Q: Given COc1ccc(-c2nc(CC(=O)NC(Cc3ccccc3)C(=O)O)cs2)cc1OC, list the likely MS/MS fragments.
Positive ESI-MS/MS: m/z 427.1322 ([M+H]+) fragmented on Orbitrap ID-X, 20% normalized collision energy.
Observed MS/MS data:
+++ >30%:
234.0584 280.0639 381.1269 427.1326
++ 5-30%:
262.0529
+ <5%:
120.0807
